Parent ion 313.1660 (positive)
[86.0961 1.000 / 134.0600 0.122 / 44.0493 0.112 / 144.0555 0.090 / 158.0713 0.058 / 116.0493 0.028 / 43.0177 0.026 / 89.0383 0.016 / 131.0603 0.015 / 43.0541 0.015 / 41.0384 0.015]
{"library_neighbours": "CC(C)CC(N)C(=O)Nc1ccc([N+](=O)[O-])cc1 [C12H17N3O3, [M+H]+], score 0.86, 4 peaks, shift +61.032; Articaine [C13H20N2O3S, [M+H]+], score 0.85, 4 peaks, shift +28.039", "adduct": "[M+H]+", "neutral_mass": "312.1586", "formula": "C17H20N4O2", "smiles": "CC(=O)NC(CC(C)C)c1nc(-c2ccc3[nH]ccc3c2)no1", "instrument": "Orbitrap ID-X", "collision_energy": "NCE 60%"}
